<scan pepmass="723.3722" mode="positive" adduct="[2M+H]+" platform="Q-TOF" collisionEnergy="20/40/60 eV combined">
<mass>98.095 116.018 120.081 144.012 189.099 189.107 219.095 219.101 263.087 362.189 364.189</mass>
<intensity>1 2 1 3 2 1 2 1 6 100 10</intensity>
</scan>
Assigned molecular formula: C19H27N3O2S. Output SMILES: CC1CCN(Cc2ccc(CNC(=O)CN3CSCC3=O)cc2)CC1.
